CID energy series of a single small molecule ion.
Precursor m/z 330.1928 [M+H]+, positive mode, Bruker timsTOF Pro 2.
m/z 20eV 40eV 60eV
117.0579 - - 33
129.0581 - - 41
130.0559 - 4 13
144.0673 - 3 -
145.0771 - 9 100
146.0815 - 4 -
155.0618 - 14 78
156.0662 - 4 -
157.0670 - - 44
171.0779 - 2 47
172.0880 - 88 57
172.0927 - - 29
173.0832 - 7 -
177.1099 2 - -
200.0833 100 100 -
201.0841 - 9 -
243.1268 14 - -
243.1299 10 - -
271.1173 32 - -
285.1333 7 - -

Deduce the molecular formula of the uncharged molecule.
C17H23N5O2
Any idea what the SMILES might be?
C(C)(NC(=O)c1cccc(Nc2cnn(C)c2)c1)C(=O)N(C)CC
